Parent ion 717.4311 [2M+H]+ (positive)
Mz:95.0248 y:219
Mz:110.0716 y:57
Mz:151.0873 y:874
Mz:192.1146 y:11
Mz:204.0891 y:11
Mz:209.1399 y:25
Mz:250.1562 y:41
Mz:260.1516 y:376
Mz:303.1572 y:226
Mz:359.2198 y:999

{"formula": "C18H26N6O2", "fragments": "359.2198 C18H27N6O2+; 303.1572 C14H19N6O2+; 151.0873 C8H11N2O+", "smiles": "COC1CC(c2nnc3n2CCC3)N(C(=O)c2cnn(C(C)(C)C)c2)C1", "instrument": "Bruker timsTOF Pro 2", "collision_energy": "60 eV", "ccs": "262.9"}
